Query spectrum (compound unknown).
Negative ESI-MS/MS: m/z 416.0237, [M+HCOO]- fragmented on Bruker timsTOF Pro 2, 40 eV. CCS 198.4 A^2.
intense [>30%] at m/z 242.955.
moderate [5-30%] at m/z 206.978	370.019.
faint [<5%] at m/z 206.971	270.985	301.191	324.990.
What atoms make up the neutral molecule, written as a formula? C15H15Cl2N3O2S. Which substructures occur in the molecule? amide, alcohol, aniline nitrogen, benzene ring, piperidine, thiazole, aryl chloride. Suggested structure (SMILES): NC(=O)C1(O)CCN(c2nc(-c3cccc(Cl)c3Cl)cs2)CC1.
